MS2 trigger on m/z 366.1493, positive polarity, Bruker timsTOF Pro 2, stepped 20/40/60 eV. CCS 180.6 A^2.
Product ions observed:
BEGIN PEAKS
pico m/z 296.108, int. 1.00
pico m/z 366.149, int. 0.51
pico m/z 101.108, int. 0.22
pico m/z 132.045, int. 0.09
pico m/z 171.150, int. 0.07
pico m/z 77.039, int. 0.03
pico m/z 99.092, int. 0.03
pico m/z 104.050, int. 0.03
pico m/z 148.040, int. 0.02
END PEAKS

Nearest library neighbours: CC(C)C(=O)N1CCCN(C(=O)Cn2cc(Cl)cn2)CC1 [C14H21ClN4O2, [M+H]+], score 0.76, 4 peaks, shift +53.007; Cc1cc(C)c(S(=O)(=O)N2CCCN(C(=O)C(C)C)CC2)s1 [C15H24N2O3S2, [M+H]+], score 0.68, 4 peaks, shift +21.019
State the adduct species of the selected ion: [M+H]+
Candidate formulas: C17H23N3O4S (+3.0 ppm), C10H23F3N5O4P (-5.3 ppm), C15H23N7S2 (-9.9 ppm); 80 CHNOPSFCl formulas within 10 ppm
Which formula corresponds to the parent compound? C17H23N3O4S
Structure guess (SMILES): CC(C)C(=O)N1CCCN(S(=O)(=O)Cc2noc3ccccc23)CC1
